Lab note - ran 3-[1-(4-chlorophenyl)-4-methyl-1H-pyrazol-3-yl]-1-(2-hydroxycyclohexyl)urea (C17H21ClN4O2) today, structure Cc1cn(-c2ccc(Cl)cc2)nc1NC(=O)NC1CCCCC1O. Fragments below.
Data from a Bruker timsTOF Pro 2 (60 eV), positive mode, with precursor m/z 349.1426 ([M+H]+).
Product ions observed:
234.0435:33[C11H9ClN3O+] 206.0486:18[C10H9ClN3+] 191.0375:36[C10H8ClN2+] 164.0266:57 155.0610:99[C10H7N2+] 153.0217:20 145.0766:18 138.0112:37 132.0689:17 131.0721:56 130.0655:78 126.0114:19 111.0000:37[C6H4Cl+] 98.0969:79[C6H12N+] 81.0702:100[C6H9+] 79.0547:43[C6H7+]
